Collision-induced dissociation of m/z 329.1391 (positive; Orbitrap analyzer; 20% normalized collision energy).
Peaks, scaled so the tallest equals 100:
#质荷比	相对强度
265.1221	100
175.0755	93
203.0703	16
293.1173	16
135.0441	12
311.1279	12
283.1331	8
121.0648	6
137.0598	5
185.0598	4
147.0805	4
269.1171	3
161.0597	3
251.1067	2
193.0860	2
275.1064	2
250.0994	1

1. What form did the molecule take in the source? [M+H]+
2. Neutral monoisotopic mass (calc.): 328.1311
3. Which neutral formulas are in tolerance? C13H26Cl2N2O3 (-0.7 ppm), C19H20O5 (+2.3 ppm), C12H18ClFN8 (-2.7 ppm); 26 CHNOPSFCl formulas within 5 ppm
4. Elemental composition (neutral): C19H20O5
5. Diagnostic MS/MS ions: 135.0441 = methylenedioxybenzyl or methoxybenzoyl
6. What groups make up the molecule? carboxylic acid, ketone, methoxy, benzene ring
7. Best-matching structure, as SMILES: COc1ccccc1C(=O)C(CCC(=O)O)c1ccccc1OC
8. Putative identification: 4,5-bis(2-methoxyphenyl)-5-oxopentanoic acid
